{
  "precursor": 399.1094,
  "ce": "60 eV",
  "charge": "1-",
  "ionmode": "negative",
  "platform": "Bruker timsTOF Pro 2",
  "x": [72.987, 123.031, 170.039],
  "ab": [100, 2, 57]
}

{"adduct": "[M-H]-", "neutral_mass": "400.1181", "formula": "C17H19F3N4O2S", "precursor_ion": "C17H18F3N4O2S-", "fragments": "170.039 C6H8N3OS-", "groups": "urea; benzene ring; trifluoromethyl", "smiles": "CC(CNC(=O)Nc1nnc(C2CCCO2)s1)c1ccc(C(F)(F)F)cc1"}
